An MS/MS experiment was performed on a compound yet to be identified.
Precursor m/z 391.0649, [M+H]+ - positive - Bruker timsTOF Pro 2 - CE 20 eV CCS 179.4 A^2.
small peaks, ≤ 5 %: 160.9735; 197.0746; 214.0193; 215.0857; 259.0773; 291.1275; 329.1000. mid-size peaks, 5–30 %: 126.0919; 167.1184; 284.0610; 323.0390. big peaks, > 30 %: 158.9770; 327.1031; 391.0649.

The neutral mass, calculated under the [M+H]+ assumption, is 391.0649 - 1.0073 = 390.0576 Da.
Of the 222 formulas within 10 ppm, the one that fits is C16H20Cl2N2O3S (+1.2 ppm, RDBE 7).
Main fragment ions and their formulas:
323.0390 C12H17Cl2N2O2S+, loss of C4H4O
215.0857 C9H15N2O2S+, loss of C7H6Cl2O
167.1184 C9H15N2O+, loss of C7H6Cl2O2S
158.9770 C7H5Cl2+, loss of C9H16N2O3S
126.0919 C7H12NO+, loss of C9H9Cl2NO2S
Q: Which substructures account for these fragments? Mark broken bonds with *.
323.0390 *N1CCCN(S(=O)(=O)Cc2ccc(Cl)cc2Cl)CC1
167.1184 *N1CCCN(C(=O)C2CC2)CC1
158.9770 *Cc1ccc(Cl)cc1Cl
Structure: O=C(C1CC1)N1CCCN(S(=O)(=O)Cc2ccc(Cl)cc2Cl)CC1 (C16H20Cl2N2O3S).
